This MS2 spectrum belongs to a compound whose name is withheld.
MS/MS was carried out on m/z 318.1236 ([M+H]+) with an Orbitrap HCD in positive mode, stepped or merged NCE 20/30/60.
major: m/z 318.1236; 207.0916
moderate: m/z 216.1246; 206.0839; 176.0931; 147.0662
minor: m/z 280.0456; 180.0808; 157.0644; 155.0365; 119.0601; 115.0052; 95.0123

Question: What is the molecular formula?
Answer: C19H15N3O2
Question: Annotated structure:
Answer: O=C(NC(c1ccccc1)c1nc2ccccc2[nH]1)c1ccco1
